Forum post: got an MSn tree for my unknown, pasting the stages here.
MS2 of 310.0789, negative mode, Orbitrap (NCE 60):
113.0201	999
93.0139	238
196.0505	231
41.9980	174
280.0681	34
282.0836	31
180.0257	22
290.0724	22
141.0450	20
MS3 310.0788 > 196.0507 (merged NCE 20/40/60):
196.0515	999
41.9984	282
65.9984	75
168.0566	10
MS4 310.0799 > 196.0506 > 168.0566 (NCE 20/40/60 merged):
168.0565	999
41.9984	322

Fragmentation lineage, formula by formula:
C17H10F2N3O- -(C6H4F2)-> C11H6N3O- -(CO)-> C10H6N3-
1. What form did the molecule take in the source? [M-H]-
2. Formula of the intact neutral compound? C17H11F2N3O
3. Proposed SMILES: c1cc(C(=O)Nc2cnc(-c3ccccc3)nc2)cc(F)c1F
